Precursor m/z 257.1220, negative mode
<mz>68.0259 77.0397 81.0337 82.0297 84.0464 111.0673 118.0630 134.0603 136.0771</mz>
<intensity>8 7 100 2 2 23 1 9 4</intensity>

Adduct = [M-H]-
Formula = C11H16F2N4O
Smiles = c1n[nH]c(CN(C)C(=O)C2CCC(F)(F)CC2)n1
Instrument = Bruker timsTOF Pro 2
Collision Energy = 60 eV
Ccs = 155.8
